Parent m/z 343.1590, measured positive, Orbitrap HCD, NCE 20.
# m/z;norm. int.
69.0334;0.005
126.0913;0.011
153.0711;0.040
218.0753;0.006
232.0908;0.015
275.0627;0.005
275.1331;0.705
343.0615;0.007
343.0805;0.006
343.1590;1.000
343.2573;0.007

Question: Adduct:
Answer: [M+H]+
Question: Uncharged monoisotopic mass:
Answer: 342.1514
Question: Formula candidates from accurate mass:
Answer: C18H22N4OS (+0.9 ppm), C17H24ClFN2O2 (+2.0 ppm), C13H26O10 (-2.6 ppm), C16H27N2O2PS (-4.0 ppm); 26 CHNOPSFCl formulas within 5 ppm
Question: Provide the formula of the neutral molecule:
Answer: C18H22N4OS
Question: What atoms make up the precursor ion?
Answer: C18H23N4OS+
Question: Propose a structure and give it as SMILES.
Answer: O=C(C1CC1)N1CCCN(c2nnc(Cc3ccccc3)s2)CC1
